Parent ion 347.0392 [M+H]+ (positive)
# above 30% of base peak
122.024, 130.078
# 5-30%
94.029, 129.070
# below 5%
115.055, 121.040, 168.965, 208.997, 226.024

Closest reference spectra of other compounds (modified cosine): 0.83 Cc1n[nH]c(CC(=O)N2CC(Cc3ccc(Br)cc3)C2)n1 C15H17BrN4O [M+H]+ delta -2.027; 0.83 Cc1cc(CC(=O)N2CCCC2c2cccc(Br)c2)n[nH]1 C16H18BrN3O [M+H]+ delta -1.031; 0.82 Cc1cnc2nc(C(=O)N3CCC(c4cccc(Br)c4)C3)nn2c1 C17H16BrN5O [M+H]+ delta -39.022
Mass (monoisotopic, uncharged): 346.0317
Elemental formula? C16H15BrN2O2
Substructures: amide; benzene ring; pyridine; aryl bromide
Best-matching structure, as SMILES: O=C(c1cccnc1O)N1CC(Cc2ccc(Br)cc2)C1
What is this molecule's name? 3-{3-[(4-bromophenyl)methyl]azetidine-1-carbonyl}pyridin-2-ol
Instrument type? Bruker timsTOF Pro 2
Energy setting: 40 eV
CCS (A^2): 166.0
